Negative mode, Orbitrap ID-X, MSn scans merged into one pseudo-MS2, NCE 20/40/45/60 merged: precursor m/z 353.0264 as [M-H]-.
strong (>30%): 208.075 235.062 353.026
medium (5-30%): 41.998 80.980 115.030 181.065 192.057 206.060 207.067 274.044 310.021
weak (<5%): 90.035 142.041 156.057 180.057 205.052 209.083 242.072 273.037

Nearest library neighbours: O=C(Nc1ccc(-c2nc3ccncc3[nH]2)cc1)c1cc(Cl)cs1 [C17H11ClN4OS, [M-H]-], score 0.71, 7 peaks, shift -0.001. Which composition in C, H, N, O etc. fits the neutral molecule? C17H11ClN4OS. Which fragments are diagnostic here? 41.998 = cyanate. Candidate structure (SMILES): O=C(Nc1ccc(-c2nc3ccncc3[nH]2)cc1)c1csc(Cl)c1.
